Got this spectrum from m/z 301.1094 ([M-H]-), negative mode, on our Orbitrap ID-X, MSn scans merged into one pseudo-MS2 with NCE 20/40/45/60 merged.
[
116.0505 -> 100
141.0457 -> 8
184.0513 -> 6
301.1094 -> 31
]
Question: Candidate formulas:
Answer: C18H14N4O (-0.3 ppm), C14H19FO6 (+0.4 ppm), C15H23FOS2 (-2.5 ppm); 23 CHNOPSFCl formulas within 5 ppm
Question: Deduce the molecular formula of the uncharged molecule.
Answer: C18H14N4O
Question: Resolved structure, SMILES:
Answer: O=C(Nc1cn[nH]c1-c1ccccc1)c1ccc2[nH]ccc2c1
